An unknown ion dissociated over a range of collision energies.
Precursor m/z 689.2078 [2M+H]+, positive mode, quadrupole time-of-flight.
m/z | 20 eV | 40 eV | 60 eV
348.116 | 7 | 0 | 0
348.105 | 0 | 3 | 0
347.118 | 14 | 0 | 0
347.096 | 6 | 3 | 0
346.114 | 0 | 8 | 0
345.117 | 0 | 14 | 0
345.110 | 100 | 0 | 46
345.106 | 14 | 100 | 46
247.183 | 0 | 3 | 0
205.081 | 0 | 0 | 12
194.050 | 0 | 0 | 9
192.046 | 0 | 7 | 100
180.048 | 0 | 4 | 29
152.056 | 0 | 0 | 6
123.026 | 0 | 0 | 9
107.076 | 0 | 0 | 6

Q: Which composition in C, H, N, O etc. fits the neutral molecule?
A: C18H17FN2O2S
Q: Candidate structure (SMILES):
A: CSc1cccc(N(C)C(=O)c2cc3c(cc2F)NC(=O)CC3)c1
